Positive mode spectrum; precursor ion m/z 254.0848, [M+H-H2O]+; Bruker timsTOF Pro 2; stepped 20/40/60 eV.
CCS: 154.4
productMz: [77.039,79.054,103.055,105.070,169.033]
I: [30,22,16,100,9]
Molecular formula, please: C12H17NO4S. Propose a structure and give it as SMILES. Cc1ccc(C)c(S(=O)(=O)NCCCC(=O)O)c1.
